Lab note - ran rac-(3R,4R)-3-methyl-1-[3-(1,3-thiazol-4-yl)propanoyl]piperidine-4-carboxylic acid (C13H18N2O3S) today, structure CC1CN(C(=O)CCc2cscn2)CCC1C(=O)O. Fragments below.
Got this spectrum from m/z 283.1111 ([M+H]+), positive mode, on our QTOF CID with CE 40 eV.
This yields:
strong (>30%): 112.022 [C5H6NS+] 140.017 [C6H6NOS+]
medium (5-30%): 98.007 [C4H4NS+] 85.012
weak (<5%): 144.103 [C7H14NO2+]
